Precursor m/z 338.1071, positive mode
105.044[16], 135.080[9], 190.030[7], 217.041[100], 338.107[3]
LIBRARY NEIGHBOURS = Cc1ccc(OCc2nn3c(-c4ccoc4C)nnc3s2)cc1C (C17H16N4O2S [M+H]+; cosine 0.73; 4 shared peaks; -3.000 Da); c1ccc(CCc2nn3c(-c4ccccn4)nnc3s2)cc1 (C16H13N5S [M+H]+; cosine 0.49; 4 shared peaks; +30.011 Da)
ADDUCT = [M+H]+
NEUTRAL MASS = 337.0997
CANDIDATE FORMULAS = C17H15N5OS (+0.3 ppm), C8H19Cl2F2N7O (+0.6 ppm), C11H20ClF4N3S (-1.3 ppm), C8H21ClFN5O4S (+3.4 ppm); 35 CHNOPSFCl formulas within 5 ppm
FORMULA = C17H15N5OS
SMILES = Cc1cccc(C)c1OCc1nn2c(-c3ccccn3)nnc2s1
INSTRUMENT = Orbitrap ID-X
COLLISION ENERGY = NCE 30
